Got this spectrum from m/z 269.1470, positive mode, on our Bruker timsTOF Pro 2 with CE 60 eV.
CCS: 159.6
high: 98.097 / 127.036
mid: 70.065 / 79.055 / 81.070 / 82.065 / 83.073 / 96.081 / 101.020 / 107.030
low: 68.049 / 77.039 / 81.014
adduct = [M+H]+
neutral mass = 268.1387
formula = C14H18F2N2O
rdbe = 6
groups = amide, secondary amine, benzene ring, piperidine, aryl fluoride
smiles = CC1NCCCC1NC(=O)Cc1c(F)cccc1F
name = 2-(2,6-difluorophenyl)-N-(2-methylpiperidin-3-yl)acetamide
